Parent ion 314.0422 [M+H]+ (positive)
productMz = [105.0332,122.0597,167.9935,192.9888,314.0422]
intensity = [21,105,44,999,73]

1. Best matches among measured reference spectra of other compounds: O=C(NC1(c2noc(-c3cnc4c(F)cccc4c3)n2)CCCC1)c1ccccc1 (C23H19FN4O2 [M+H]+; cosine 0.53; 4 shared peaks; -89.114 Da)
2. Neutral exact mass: 313.0344
3. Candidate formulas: C10H14F2NO4PS (0.0 ppm), C15H11N3OS2 (+1.8 ppm), C14H16ClNOS2 (-4.0 ppm); 41 CHNOPSFCl formulas within 5 ppm
4. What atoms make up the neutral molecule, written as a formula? C15H11N3OS2
5. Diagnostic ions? 105.0332 = benzoyl
6. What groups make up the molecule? amide, benzene ring, thiazole
7. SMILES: O=C(NC(=S)Nc1nc2ccccc2s1)c1ccccc1
8. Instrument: Orbitrap ID-X
9. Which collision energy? 15% (normalized)
